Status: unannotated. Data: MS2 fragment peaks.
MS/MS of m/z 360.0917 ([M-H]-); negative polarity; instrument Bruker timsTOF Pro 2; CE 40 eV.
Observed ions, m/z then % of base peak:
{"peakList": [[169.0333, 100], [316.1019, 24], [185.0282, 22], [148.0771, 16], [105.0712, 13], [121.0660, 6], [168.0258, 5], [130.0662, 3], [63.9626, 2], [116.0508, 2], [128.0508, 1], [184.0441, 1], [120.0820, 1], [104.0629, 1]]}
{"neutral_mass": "361.0984", "precursor_ion": "C18H18NO5S-", "fragments": "316.1019 C17H18NO3S-; 185.0282 C8H9O3S-; 169.0333 C8H9O2S-", "neutral_losses": "CO2 (carbon dioxide) to 316.1019", "formula": "C18H19NO5S", "rdbe": "10", "groups": "carboxylic acid; alcohol; aniline nitrogen; sulfonamide; benzene ring", "smiles": "Cc1cc(S(=O)(=O)N2CC(O)Cc3ccccc32)cc(C(=O)O)c1C"}
